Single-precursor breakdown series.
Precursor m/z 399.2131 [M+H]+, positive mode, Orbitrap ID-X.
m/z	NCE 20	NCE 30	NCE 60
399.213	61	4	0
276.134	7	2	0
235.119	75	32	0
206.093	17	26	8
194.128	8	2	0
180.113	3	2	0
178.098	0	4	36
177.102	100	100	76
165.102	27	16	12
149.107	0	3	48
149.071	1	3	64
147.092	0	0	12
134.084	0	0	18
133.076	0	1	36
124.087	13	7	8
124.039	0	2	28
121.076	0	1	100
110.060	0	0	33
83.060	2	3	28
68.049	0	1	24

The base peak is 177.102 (C10H13N2O+) when the collision energy is low and 121.076 (C7H9N2+) when it is high.
Q: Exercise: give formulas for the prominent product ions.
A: 235.119 C11H15N4O2+; 206.093 C10H12N3O2+; 178.098 C9H12N3O+; 177.102 C10H13N2O+; 165.102 C9H13N2O+; 149.107 C9H13N2+; 149.071 C8H9N2O+; 147.092 C9H11N2+
Q: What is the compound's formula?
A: C20H26N6O3
Q: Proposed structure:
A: n1cccc(CNC(=O)C2CC(=O)N(C)C2c2nccn2C)c1N1CCOCC1
